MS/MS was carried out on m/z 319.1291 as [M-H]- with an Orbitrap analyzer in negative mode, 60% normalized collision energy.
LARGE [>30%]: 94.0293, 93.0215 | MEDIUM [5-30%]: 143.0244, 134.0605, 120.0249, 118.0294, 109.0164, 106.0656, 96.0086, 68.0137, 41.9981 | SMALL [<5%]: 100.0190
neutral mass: 320.1372
candidate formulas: C11H21ClN6O3 (0.0 ppm), C19H25ClS (-0.5 ppm), C9H23ClF2N6S (+0.7 ppm), C13H24ClF3O3 (-0.7 ppm), C16H20N2O5 (-2.6 ppm); 22 CHNOPSFCl formulas within 5 ppm
formula: C16H20N2O5
fragments: 118.0294 C7H4NO-, 94.0293 C5H4NO-, 93.0215 C5H3NO-
diagnostic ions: 41.9981 = cyanate
smiles: c1cnc(OC2CCOC2)cc1C(=O)N1CCCC(C(=O)O)C1
